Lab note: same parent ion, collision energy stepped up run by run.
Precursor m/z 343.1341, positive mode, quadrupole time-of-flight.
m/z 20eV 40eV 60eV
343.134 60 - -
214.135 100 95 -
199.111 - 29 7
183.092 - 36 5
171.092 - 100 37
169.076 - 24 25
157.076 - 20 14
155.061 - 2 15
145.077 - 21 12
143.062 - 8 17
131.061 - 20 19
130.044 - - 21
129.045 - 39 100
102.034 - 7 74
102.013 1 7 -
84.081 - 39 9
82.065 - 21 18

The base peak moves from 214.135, C13H16N3+, at the lowest energy to 129.045, C8H5N2+, at the highest.
1. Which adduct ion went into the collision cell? [M+H]+
2. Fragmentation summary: 214.135 C13H16N3+, 183.092 C12H11N2+, 171.092 C11H11N2+, 169.076 C11H9N2+, 157.076 C10H9N2+, 155.061 C10H7N2+, 145.077 C9H9N2+, 143.062 C9H7N2+
3. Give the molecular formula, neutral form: C16H18N6OS
4. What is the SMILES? N#Cc1ccc(N2CCCN(CC(=O)Nc3nncs3)CC2)cc1
